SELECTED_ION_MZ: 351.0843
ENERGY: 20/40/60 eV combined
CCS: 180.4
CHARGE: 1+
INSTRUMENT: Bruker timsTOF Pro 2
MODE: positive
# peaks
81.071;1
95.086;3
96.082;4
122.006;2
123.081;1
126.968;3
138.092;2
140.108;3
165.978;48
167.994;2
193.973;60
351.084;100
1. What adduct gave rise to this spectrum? [M+H]+
2. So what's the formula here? C16H18N2O3S2
3. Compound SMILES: O=C(O)CCC1CCCN(C(=O)c2cnc(-c3ccsc3)s2)C1
